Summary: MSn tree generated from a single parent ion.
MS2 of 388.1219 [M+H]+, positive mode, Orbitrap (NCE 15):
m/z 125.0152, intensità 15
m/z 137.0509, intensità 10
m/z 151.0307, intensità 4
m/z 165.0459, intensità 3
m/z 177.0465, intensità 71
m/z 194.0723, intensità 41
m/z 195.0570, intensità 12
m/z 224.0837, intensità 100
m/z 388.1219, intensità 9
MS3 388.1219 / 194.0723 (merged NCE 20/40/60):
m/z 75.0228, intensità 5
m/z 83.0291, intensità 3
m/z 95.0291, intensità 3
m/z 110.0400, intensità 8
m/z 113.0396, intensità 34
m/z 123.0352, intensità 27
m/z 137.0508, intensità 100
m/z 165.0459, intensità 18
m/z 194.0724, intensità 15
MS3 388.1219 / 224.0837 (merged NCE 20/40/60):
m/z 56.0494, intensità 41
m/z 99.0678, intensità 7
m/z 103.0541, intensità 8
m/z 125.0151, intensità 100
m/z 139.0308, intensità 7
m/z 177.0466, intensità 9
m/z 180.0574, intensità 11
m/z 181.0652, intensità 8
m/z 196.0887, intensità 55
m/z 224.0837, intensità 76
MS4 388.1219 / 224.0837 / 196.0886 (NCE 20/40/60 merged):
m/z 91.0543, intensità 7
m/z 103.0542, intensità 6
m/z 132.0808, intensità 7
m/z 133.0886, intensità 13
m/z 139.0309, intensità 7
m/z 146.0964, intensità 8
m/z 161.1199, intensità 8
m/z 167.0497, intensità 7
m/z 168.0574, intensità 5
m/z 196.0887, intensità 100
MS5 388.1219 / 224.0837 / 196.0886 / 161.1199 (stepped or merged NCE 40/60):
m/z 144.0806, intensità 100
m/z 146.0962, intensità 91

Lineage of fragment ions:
C20H20ClFN3O2+, minus C11H11ClO gives C9H9FN3O+
C20H20ClFN3O2+, minus C8H5FN2O gives C12H15ClNO+, minus CO gives C11H15ClN+, minus Cl gives C11H15N+
Q: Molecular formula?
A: C20H19ClFN3O2
Q: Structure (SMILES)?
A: Fc1ccc(-c2noc(CNC3(Cc4ccc(Cl)cc4)CCOC3)n2)cc1
